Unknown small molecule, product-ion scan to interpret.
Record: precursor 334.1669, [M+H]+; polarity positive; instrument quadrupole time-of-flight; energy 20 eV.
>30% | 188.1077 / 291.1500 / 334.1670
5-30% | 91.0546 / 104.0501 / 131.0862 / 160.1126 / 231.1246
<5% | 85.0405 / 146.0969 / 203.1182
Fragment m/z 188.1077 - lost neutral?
C7H6N4
Molecular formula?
C19H19N5O
Suggested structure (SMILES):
CC1(c2ccccc2)CN(C(=O)Cn2nnnc2-c2ccccc2)C1
